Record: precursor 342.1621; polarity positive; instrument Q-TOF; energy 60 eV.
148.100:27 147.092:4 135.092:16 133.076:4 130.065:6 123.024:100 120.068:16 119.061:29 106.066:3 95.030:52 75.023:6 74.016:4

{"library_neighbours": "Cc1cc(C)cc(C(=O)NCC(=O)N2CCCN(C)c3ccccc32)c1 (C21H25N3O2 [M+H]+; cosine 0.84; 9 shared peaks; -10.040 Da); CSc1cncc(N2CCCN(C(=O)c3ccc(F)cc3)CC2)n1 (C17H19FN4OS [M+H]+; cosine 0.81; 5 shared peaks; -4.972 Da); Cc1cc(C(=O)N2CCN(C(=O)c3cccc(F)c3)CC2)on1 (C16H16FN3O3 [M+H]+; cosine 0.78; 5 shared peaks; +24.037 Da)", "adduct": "[M+H]+", "formula": "C19H20FN3O2", "smiles": "CN1CCCN(C(=O)CNC(=O)c2ccc(F)cc2)c2ccccc21"}
